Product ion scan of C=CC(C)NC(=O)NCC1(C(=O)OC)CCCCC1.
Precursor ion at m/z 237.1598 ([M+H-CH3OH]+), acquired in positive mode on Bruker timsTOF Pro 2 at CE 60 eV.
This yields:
strong (>30%): 67.0550 [C5H7+] 77.0388 [C6H5+] 95.0861 [C7H11+]
medium (5-30%): 65.0385 [C5H5+] 66.0446 [C5H6+] 68.0523 79.0543 [C6H7+] 80.0629 [C6H8+] 81.0703 [C6H9+] 91.0546 [C7H7+] 93.0697 [C7H9+] 112.1121 [C7H14N+]
weak (<5%): 70.0672 75.0247 84.0811 [C5H10N+] 91.0515 98.0493 [C4H6N2O+] 103.0549 [C8H7+]
CCS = 153.6
